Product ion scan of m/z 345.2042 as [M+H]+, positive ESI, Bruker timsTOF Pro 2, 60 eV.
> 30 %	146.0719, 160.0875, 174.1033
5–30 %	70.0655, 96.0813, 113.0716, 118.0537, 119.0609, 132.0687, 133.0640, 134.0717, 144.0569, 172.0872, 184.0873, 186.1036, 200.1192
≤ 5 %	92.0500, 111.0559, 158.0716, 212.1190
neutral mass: 344.1961
precursor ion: C17H25N6O2+
fragments: 174.1033 C10H12N3+; 160.0875 C9H10N3+; 146.0719 C8H8N3+; 134.0717 C7H8N3+; 119.0609 C7H7N2+
formula: C17H24N6O2
rdbe: 9
groups: amide; tertiary amine; aniline nitrogen; urea; benzene ring; imidazole
smiles: CNC(=O)NC(=O)CCN1CCCN(c2nc3ccccc3[nH]2)CC1
name: 1-{3-[4-(1H-1,3-benzodiazol-2-yl)-1,4-diazepan-1-yl]propanoyl}-3-methylurea
